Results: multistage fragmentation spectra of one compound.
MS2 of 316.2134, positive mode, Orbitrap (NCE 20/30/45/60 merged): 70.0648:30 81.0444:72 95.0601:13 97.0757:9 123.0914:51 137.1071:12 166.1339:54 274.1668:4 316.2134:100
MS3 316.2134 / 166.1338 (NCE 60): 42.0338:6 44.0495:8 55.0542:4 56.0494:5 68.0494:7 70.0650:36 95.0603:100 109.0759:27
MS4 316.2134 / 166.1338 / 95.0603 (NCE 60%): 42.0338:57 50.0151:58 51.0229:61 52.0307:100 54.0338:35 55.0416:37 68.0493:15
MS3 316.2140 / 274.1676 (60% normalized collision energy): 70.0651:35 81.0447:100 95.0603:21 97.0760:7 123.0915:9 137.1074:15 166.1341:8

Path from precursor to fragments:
C17H26N5O+, minus C8H10N2O gives C9H16N3+, minus C4H9N gives C5H7N2+
C17H26N5O+, minus C3H6 gives C14H20N5O+
Adduct	[M+H]+
Formula	C17H25N5O
Smiles	CC(C)n1ccc(CC(=O)N2CCCC(c3ccnn3C)C2)n1
